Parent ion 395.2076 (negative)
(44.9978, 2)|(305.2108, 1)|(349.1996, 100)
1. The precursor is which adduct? [M+HCOO]-
2. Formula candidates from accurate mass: C20H30O5 (+0.2 ppm), C21H34S2 (-2.3 ppm), C11H24F2N10O (-2.5 ppm); 15 CHNOPSFCl formulas within 5 ppm
3. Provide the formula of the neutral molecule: C20H30O5
4. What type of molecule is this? Organoheterocyclic compounds > Naphthofurans
5. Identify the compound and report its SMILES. CC1C2=CC(=O)OC2(O)CC2C1C(O)CC1C(C)(CO)CCCC21C
6. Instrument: Orbitrap ID-X
7. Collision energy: 20% (normalized)
